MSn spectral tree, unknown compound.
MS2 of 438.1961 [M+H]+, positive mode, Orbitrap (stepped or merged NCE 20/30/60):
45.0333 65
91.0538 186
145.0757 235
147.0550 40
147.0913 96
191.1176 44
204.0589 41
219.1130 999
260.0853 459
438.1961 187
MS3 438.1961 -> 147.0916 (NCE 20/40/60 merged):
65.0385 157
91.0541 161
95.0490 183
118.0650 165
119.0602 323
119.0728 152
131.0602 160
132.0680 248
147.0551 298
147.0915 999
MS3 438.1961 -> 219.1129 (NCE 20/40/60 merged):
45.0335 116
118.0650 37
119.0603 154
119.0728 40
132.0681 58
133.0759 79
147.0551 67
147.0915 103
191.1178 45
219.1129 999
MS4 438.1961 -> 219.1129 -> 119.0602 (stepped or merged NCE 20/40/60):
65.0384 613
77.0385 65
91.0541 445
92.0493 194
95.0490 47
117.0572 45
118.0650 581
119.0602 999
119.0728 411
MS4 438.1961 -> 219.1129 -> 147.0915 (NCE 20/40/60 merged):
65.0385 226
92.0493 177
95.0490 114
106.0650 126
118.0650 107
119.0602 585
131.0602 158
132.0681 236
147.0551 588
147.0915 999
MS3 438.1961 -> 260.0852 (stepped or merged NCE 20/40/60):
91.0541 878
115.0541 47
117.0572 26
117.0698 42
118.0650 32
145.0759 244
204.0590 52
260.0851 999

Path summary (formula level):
C23H28N5O2S+ -(C14H17N3O2S)-> C9H11N2+
C23H28N5O2S+ -(C11H13N3S)-> C12H15N2O2+ -(C5H8O2)-> C7H7N2+
C23H28N5O2S+ -(C11H13N3S)-> C12H15N2O2+ -(C3H4O2)-> C9H11N2+
C23H28N5O2S+ -(C10H14N2O)-> C13H14N3OS+
Q: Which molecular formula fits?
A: C23H27N5O2S
Q: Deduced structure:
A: CCn1c(Cc2ccccc2)nnc1SCC(=O)Nc1ccccc1N1CCOCC1
